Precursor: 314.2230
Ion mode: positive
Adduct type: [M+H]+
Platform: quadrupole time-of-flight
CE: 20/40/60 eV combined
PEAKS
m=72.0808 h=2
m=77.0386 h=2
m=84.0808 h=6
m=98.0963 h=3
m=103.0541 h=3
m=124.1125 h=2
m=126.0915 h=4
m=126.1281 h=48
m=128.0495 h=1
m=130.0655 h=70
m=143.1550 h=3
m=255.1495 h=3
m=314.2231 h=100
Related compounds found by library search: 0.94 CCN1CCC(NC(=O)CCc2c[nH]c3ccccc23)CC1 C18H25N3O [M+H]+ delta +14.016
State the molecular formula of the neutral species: C19H27N3O
Precursor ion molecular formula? C19H28N3O+
Determine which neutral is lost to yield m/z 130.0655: C10H20N2O
What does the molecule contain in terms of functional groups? amide; tertiary amine; benzene ring; indole; piperidine
Elucidated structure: CCCN1CCC(NC(=O)CCc2c[nH]c3ccccc23)CC1
